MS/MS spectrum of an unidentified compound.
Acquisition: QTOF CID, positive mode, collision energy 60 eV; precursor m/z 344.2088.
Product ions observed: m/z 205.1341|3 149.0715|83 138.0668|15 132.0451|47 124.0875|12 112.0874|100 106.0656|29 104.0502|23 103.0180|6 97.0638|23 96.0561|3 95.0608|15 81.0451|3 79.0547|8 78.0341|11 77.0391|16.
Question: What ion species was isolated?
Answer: [M+H]+
Question: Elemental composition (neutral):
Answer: C18H25N5O2
Question: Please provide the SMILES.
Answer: Cc1cc(NC(=O)CNc2ccc(C(=O)NC(C)(C)C)cc2)n(C)n1
